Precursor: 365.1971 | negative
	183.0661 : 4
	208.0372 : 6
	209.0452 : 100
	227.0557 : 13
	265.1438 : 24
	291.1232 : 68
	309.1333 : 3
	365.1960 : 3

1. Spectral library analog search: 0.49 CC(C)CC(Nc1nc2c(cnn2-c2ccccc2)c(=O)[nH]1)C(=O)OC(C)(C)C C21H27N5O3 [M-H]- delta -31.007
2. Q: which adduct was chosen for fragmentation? [M-H]-
3. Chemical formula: C21H26N4O2
4. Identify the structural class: Diazanaphthalenes / Benzodiazines
5. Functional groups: ester; benzene ring
6. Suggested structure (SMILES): CCC(C)OC(=O)c1c(N)n(C2CCCCC2)c2nc3ccccc3nc12
7. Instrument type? Orbitrap ID-X
8. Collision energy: 45% (normalized)
